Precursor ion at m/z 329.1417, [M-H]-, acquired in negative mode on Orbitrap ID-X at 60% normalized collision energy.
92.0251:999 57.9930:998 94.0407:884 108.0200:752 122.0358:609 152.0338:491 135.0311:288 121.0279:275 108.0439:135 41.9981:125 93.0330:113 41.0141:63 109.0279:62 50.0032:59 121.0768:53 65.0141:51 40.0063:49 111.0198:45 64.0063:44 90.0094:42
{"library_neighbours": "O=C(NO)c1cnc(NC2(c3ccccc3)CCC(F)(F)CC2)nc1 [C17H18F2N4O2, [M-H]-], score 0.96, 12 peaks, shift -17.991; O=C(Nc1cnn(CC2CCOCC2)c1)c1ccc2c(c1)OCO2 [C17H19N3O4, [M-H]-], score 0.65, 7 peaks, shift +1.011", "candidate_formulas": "C17H19FN4O2 (-0.7 ppm), C17H27FOS2 (+0.7 ppm), C11H27ClN4O3S (-0.8 ppm), C18H23N2O2P (-2.2 ppm); 27 CHNOPSFCl formulas within 5 ppm", "formula": "C17H19FN4O2", "smiles": "O=C(NO)c1cnc(NC2(c3cccc(F)c3)CCCCC2)nc1"}
